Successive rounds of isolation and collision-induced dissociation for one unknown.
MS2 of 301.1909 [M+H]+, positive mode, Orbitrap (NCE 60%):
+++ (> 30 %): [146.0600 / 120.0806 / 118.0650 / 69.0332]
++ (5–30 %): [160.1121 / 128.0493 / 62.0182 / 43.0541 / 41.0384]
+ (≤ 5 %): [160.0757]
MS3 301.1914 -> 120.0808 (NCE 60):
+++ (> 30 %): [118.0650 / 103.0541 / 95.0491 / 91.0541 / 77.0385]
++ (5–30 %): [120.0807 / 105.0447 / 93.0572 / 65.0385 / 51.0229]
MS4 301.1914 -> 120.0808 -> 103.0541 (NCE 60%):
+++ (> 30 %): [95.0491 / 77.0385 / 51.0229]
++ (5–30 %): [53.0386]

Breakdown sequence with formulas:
C18H25N2O2+ -(C10H15NO2)-> C8H10N+ -(H3N)-> C8H7+
1. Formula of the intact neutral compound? C18H24N2O2
2. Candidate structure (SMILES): CC(C)CCNC(=O)c1cccc2c1CCN2C(=O)C1CC1
3. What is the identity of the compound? 1-CYCLOPROPANECARBONYL-N-(3-METHYLBUTYL)-2,3-DIHYDRO-1H-INDOLE-4-CARBOXAMIDE
